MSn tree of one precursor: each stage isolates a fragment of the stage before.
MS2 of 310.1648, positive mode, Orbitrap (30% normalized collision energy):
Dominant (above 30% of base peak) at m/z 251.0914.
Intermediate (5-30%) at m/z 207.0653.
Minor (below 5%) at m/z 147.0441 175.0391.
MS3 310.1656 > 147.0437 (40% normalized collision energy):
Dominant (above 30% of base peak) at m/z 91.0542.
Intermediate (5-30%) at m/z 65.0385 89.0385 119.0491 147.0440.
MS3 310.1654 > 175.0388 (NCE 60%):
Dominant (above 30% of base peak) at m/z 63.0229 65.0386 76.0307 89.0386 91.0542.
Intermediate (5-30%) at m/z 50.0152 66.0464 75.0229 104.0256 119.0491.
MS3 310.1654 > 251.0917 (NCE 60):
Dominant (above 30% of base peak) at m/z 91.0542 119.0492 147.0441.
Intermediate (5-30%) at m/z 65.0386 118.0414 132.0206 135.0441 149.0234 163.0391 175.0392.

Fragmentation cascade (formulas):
C16H24NO5+ -(C7H17NO3)-> C9H7O2+
C16H24NO5+ -(C6H17NO2)-> C10H7O3+
C16H24NO5+ -(C3H9N)-> C13H15O5+
Adduct	[M]+
Formula	C16H24NO5+
Smiles	COc1cc(C=CC(=O)OCC[N+](C)(C)C)cc(OC)c1O
Name	sinapine iodide
Reported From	Arabidopsis thaliana, Brassica napus and others
